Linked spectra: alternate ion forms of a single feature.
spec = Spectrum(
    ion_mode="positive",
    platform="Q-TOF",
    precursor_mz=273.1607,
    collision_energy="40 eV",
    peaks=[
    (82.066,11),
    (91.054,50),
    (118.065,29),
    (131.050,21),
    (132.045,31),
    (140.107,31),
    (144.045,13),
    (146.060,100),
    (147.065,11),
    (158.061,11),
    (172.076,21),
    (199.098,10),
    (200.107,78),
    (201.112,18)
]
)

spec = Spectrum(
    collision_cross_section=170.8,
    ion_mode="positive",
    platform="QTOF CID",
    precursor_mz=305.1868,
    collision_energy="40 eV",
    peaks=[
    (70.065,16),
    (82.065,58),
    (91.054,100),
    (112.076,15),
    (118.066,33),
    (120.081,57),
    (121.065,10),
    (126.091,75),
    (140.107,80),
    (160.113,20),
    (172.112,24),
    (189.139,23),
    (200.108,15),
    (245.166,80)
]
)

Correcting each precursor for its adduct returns 304.1796 from 273.1607 as [M+H-CH3OH]+; 304.1795 from 305.1868 as [M+H]+.
- Neutral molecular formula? C17H24N2O3
- Assign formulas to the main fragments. from the [M+H]+ precursor, 245.166 C15H21N2O+, 140.107 C8H14NO+, 126.091 C7H12NO+, 91.054 C7H7+, 82.065 C5H8N+
- Which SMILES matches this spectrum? C(OC)(C(=O)N1CCC(NC(=O)CC)CC1)c1ccccc1
